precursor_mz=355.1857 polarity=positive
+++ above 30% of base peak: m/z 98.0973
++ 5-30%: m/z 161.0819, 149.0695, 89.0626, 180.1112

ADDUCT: [M+Na]+
FORMULA: C16H24N6O2
SMILES: CCCn1cc(NC(=O)N2CCCCCC2c2noc(C)n2)cn1
INSTRUMENT: Bruker timsTOF Pro 2
COLLISION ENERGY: 40 eV
CCS: 196.1
